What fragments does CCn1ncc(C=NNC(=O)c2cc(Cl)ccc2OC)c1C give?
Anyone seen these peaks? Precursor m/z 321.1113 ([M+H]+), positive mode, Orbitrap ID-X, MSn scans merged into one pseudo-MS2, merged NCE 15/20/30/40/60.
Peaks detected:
high | 321.111, 169.005, 125.987
mid | 108.055, 63.023, 136.087, 139.006, 75.023, 129.010, 111.091, 97.992, 81.044, 119.060, 81.033
low | 83.060, 79.041, 54.034, 171.992, 113.015, 95.049
